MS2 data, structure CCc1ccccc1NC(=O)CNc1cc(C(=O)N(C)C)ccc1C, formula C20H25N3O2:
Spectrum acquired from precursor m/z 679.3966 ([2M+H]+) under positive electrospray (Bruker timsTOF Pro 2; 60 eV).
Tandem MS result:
**strong (over 30%)** 191.118,295.145
**medium (5 to 30%)** 148.076
**weak (up to 5%)** 120.081
CCS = 251.0
